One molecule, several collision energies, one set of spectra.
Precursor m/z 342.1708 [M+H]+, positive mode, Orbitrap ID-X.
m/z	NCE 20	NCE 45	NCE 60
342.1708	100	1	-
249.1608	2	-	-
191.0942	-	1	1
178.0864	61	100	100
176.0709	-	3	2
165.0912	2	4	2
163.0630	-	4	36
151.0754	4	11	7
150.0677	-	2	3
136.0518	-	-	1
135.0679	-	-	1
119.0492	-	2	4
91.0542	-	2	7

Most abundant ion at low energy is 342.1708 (C20H24NO4+); at high energy it is 178.0864 (C10H12NO2+).
Q: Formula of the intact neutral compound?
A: C20H23NO4
Q: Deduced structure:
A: COc1cc2c(cc1O)CCN1Cc3c(ccc(OC)c3OC)CC21
Q: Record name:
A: (+)-Corypalmine
Q: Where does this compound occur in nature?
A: Annona leptopetala, Guatteria friesiana, Corydalis turtschaninovii and 11 more
